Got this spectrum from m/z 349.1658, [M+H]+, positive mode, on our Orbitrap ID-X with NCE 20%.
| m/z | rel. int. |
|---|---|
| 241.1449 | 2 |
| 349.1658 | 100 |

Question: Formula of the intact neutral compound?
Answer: C20H20N4O2
Question: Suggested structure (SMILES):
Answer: Cc1cc(N(C)CC2COc3ccccc3O2)nc(-c2cccnc2)n1
